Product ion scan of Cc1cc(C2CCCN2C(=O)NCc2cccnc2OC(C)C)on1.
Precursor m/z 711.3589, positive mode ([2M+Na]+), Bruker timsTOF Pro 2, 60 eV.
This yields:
strong (>30%): 325.1274 [C15H18N4NaO3+] 367.1744 [C18H24N4NaO3+]
medium (5-30%): 130.0262 [C6H5NNaO+] 173.0324 [C7H6N2NaO2+] 175.0840 [C8H12N2NaO+] 218.0908 [C9H13N3NaO2+]
weak (<5%): 173.0260
Collision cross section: 260.2
